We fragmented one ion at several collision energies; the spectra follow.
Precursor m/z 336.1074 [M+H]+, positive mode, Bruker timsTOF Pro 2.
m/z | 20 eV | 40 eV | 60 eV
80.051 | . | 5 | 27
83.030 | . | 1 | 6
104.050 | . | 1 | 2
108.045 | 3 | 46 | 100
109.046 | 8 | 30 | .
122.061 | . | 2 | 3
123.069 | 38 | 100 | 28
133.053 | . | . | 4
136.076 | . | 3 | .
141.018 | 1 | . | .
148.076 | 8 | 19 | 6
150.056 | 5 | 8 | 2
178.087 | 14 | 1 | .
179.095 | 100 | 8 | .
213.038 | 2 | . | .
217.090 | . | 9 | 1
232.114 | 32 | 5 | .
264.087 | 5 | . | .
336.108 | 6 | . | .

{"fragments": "109.046 C7H6F+", "formula": "C17H18FNO3S", "smiles": "COc1ccccc1NC(=O)C(C)S(=O)Cc1cccc(F)c1"}
